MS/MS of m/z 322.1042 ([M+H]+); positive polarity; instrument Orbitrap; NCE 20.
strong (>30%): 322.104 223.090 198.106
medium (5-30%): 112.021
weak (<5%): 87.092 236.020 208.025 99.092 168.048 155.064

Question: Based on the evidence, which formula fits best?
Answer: C15H19N3OS2
Question: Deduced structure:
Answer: c1sc(CN2CCN(C(=O)Cc3cccs3)CC2)nc1C
